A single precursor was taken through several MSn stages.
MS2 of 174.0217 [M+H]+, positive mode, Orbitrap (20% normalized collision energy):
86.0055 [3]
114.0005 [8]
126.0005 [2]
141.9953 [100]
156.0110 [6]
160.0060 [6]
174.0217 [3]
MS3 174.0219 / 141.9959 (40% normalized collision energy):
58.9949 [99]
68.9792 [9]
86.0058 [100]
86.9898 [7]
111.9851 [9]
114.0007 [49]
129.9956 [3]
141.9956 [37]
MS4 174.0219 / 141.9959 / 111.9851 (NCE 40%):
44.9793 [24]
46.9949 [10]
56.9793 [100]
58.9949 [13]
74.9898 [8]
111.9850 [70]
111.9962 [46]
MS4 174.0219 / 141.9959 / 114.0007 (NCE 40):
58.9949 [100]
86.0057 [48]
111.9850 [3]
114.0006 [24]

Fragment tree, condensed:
C6H8NO3S+, minus CH4O gives C5H4NO2S+, minus CH2O gives C4H2NOS+
C6H8NO3S+, minus CH4O gives C5H4NO2S+, minus CO gives C4H4NOS+
FORMULA	C6H7NO3S
SMILES	C(=O)(O)c1scnc1COC
NAME	4-(methoxymethyl)-1,3-thiazole-5-carboxylic acid
